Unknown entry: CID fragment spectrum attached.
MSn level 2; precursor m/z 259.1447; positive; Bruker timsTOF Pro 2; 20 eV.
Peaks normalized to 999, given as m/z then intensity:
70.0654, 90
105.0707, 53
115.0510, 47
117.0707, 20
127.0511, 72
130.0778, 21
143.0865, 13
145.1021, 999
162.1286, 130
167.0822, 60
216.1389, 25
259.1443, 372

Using [M+H-NH3]+, the arithmetic 259.1447 + 16.0193 gives 275.1640 Da for M.
Exam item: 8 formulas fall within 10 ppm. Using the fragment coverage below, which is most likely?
C12H22FN3O3 -2.0 ppm, 30%
C15H21N3O2 +2.2 ppm, 99%
C10H22ClN7 +5.3 ppm, 13%
C8H18FN9O +7.8 ppm, 88%
Discriminating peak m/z 127.0511: C15H21N3O2 explains as C5H7N2O2+; C8H18FN9O has no candidate.
Selected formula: C15H21N3O2 (error +2.2 ppm, RDBE 7).
Subformula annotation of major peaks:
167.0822 C8H11N2O2+, loss of C7H8
162.1286 C11H16N+, loss of C4H3NO2
145.1021 C11H13+, loss of C4H6N2O2
127.0511 C5H7N2O2+, loss of C10H12
70.0654 C4H8N+, loss of C11H11NO2; pyrrolinium (proline/pyrrolidine immonium)
Substructures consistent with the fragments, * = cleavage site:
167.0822 *C(=O)NCCC(=O)N1CCCC1*
162.1286 *N1CCCC1c1cccc(C)c1
145.1021 *CCCC(*)c1cccc(C)c1
70.0654 *C1CCCN1*
Best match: Cc1cccc(C2CCCN2C(=O)CCNC(N)=O)c1 [C15H21N3O2]
